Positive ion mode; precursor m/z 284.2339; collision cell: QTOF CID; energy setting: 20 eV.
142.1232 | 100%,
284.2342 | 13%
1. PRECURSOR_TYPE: [M+H]+
2. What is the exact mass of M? 283.2260
3. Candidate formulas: C15H29N3O2 (+2.3 ppm), C8H26FN9O (+7.7 ppm)
4. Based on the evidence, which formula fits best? C15H29N3O2
5. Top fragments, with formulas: 142.1232 C8H16NO+
6. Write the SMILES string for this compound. CN(CC(=O)NCC1CC1)CC1CCN(CCO)CC1
